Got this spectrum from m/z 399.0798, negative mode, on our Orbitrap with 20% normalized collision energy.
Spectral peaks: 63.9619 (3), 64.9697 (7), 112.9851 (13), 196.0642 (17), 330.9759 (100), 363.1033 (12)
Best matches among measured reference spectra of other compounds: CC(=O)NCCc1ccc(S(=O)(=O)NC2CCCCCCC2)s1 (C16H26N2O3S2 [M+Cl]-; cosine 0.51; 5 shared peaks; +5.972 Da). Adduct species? [M+Cl]-. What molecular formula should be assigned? C17H18ClFN4O2.
